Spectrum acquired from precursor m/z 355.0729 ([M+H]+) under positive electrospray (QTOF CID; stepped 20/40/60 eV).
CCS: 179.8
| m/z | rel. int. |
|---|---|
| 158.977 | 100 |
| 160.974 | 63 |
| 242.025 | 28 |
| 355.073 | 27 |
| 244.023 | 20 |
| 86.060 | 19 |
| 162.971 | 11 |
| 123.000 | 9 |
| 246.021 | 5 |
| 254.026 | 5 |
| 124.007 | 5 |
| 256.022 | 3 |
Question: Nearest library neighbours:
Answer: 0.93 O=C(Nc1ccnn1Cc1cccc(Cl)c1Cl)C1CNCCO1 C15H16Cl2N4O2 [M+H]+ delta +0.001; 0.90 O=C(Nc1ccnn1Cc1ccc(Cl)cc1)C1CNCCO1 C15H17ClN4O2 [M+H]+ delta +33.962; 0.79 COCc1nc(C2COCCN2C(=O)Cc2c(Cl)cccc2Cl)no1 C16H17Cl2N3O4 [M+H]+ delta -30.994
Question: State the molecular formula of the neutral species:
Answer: C15H16Cl2N4O2
Question: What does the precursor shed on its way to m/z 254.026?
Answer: C4H7NO2
Question: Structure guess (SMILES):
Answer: O=C(Nc1ccnn1Cc1ccc(Cl)cc1Cl)C1CNCCO1
